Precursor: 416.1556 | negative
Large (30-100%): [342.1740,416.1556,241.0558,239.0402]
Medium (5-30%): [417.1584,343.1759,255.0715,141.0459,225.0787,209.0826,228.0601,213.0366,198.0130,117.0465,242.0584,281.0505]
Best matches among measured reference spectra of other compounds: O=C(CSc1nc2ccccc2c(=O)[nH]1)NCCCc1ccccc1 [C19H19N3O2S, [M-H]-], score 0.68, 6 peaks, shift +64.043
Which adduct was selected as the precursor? [M-H]-
Which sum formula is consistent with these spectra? C23H23N5OS
Propose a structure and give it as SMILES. Cc1cc(C)c(NC(=O)CSc2nc(C)nc3c2cnn3-c2ccccc2)c(C)c1
Which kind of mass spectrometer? Bruker timsTOF Pro 2
Which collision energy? stepped 20/40/60 eV
CCS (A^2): 209.6
